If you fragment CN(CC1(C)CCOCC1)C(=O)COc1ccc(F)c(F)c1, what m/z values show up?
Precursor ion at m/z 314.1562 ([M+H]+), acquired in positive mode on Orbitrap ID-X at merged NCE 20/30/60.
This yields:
44.0493 = 0.14 C2H6N+
95.0851 = 0.20 C7H11+
113.0957 = 0.14 C7H13O+
143.0300 = 0.35 C7H5F2O+
186.0724 = 0.25 C9H10F2NO+
202.0673 = 0.15 C9H10F2NO2+
214.0673 = 0.29 C10H10F2NO2+
314.1562 = 1.00 C16H22F2NO3+
